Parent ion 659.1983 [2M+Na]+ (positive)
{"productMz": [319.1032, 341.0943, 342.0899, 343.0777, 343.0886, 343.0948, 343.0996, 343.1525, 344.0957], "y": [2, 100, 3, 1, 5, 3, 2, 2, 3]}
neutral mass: 318.1038
formula: C16H18N2O3S
precursor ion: C32H36N4NaO6S2+
instrument: Bruker timsTOF Pro 2
collision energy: 40 eV
ccs: 246.9
